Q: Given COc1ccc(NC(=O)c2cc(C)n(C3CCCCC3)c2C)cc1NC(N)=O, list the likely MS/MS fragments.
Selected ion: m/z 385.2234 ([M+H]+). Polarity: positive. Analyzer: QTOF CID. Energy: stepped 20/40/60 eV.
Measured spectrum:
+++ > 30 %	178.160 122.060 96.081 204.139 385.224
++ 5–30 %	81.057
+ ≤ 5 %	83.086 342.217 80.050 94.065 368.199
